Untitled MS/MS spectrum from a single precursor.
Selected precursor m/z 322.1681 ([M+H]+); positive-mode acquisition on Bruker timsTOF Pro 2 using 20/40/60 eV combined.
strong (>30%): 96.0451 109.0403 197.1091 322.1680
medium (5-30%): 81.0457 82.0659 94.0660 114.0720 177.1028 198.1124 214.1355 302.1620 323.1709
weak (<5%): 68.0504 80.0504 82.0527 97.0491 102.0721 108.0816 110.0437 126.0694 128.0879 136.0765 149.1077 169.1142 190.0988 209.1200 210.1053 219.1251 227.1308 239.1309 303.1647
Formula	C15H20FN5O2
Groups	amide; tertiary amine; pyrrolidine; imidazole
Smiles	Cc1cc(CN2CC(F)CC2CNC(=O)c2c[nH]c(C)n2)on1
